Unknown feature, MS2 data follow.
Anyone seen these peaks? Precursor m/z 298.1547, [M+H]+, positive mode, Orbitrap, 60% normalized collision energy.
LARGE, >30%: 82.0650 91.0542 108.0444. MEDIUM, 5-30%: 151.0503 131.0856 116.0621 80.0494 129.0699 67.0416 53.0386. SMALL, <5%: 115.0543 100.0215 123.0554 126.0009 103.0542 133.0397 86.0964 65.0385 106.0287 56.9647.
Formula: C17H19N3O2
Smiles: Cn1cc(C(N)=O)cc1C(=O)NCC1CC1c1ccccc1
